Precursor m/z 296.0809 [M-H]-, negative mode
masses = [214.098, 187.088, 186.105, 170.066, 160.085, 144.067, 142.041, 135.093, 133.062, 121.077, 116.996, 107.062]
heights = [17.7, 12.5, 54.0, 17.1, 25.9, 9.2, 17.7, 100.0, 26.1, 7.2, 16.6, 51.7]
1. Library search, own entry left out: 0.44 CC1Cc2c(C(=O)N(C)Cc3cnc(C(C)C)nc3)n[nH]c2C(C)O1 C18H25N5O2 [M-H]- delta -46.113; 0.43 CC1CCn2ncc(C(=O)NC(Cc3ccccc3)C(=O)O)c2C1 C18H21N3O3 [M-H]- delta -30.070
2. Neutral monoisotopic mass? 297.0880
3. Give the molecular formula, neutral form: C13H16ClN3O3
4. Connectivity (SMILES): CC(C)c1ncc(Cl)c(C(=O)N2CCCC2C(=O)O)n1
5. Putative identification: (2R)-1-[5-chloro-2-(propan-2-yl)pyrimidine-4-carbonyl]pyrrolidine-2-carboxylic acid
6. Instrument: Bruker timsTOF Pro 2
7. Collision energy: 60 eV
8. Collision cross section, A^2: 167.4
